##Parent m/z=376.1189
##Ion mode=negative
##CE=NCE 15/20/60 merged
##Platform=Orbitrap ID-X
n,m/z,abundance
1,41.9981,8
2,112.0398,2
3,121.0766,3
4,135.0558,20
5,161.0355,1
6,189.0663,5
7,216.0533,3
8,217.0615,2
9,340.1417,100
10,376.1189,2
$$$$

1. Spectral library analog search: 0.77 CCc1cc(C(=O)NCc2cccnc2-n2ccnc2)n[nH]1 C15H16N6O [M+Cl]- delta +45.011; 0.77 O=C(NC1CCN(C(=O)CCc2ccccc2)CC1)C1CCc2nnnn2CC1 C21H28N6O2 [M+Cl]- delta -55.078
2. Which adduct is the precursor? [M+Cl]-
3. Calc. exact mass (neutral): 341.1488
4. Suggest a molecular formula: C17H19N5O3
5. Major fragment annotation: 340.1417 C17H18N5O3-; 189.0663 C10H9N2O2-; 135.0558 C7H7N2O-; 41.9981 CNO-
6. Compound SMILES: CN1C(=O)CC(C(=O)Nc2cccc(C(N)=O)c2)C1c1ccnn1C
